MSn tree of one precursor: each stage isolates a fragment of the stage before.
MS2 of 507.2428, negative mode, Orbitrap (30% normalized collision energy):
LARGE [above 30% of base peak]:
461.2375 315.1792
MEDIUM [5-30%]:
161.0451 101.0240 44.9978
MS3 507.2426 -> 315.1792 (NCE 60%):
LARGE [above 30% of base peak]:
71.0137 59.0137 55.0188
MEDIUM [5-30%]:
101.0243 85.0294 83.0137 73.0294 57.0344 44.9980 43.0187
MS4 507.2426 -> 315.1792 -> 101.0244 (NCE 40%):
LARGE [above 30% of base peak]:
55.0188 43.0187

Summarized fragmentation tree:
C23H39O12- -(C7H12O6)-> C16H27O6- -(C12H22O3)-> C4H5O3-
Which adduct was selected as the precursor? [M+HCOO]-
Composition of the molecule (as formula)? C22H38O10
What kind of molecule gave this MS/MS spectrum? Prenol lipids
Output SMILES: CC1OC(OCC2OC(OCC3CCC4CC3C4(C)C)C(O)C(O)C2O)C(O)C(O)C1O
